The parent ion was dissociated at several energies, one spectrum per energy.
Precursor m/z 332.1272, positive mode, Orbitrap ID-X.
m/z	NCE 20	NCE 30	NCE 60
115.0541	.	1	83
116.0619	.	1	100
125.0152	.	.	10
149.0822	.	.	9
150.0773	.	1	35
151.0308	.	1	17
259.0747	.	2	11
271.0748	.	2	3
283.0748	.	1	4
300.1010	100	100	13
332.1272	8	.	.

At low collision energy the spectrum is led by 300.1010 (C15H15ClN5+); at high energy, 116.0619 (C9H8+) takes over.
Which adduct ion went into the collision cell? [M+H]+. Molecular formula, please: C16H18ClN5O. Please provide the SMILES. CC(CNc1ncnc2c1cnn2C)(OC)c1cccc(Cl)c1.
